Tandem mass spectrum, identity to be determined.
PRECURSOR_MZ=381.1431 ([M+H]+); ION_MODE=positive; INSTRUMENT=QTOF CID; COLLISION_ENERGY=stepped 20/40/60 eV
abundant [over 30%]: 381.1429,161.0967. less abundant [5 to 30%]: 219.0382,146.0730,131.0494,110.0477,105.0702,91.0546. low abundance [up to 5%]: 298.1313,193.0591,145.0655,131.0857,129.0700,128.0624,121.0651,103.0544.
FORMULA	C19H19F3N2O3
SMILES	COc1cc(C2(C(=O)Nc3ccc(OCC(F)(F)F)nc3)CC2)ccc1C
